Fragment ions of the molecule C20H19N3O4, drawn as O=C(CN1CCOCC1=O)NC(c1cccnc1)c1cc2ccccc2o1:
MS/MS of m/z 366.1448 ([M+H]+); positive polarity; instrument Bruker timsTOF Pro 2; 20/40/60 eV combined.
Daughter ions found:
large [> 30 %]: 208.0762
medium [5–30 %]: 180.0813 181.0744
small [≤ 5 %]: 152.0624 153.0693 179.0730 207.0683 210.0900 366.1454
CCS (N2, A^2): 191.7
